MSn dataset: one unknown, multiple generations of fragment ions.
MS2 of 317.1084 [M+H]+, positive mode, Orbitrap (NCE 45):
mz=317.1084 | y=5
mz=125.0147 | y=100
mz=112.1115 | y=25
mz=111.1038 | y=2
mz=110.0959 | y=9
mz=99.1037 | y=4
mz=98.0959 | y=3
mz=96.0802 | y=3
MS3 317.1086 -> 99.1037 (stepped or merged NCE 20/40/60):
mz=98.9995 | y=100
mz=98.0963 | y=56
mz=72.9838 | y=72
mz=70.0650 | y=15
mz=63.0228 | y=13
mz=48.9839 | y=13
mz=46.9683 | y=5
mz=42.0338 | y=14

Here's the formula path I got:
C14H22ClN2O2S+ -(C8H9ClNO2S)-> C6H13N+
Top-ranked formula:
C14H21ClN2O2S
Assigned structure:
CN1CCC(CNS(=O)(=O)Cc2ccccc2Cl)CC1
